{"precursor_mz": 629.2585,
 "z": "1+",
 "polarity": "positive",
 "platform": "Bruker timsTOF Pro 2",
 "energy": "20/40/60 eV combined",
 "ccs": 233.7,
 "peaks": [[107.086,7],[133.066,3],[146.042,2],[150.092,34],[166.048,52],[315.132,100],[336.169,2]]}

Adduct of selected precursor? [2M+H]+
What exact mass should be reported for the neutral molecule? 314.1242
Molecular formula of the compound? C15H17F3N2O2
Translate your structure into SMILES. Cc1cccc(C(=O)NC2CC(=O)N(CC(F)(F)F)C2)c1C
